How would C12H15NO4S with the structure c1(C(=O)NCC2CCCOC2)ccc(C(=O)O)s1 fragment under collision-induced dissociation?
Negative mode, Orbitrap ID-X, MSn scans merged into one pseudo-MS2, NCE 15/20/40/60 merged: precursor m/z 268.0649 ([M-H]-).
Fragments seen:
strong (>30%): 56.980 224.075 [C11H14NO2S-]
medium (5-30%): 49.008 82.996 [C4H3S-]
weak (<5%): 126.002 [C5H4NOS-] 268.065 [C12H14NO4S-]
